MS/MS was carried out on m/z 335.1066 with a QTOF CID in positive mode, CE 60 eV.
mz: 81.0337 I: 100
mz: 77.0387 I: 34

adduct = [M+H]+
candidate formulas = C15H16FN4O2P (-0.5 ppm), C16H18N2O4S (+1.8 ppm), C11H16ClF5N4 (+2.9 ppm), C13H25ClF2OS2 (-3.0 ppm), C13H22N2O4S2 (-8.3 ppm); 88 CHNOPSFCl formulas within 10 ppm
formula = C16H18N2O4S
precursor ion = C16H19N2O4S+
fragments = 81.0337 C5H5O+; 77.0387 C6H5+
smiles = O=C(NCc1ccco1)C1CCCN1S(=O)(=O)c1ccccc1
